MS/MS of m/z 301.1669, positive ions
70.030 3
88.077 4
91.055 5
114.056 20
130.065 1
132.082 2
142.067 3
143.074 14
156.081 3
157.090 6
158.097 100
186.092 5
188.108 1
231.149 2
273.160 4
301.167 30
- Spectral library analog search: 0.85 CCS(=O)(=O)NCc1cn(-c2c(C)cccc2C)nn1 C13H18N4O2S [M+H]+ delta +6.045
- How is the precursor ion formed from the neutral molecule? [M+H]+
- Monoisotopic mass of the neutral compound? 300.1586
- Elemental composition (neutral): C16H20N4O2
- Formula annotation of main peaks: 114.056 C5H8NO2+; 91.055 C7H7+; 88.077 C4H10NO+
- Structure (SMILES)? Cc1ccc(-n2nnc(CC(=O)N3CCOCC3)c2C)cc1
- Instrument: Bruker timsTOF Pro 2
- Collision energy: 20/40/60 eV combined
- Collision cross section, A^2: 175.3
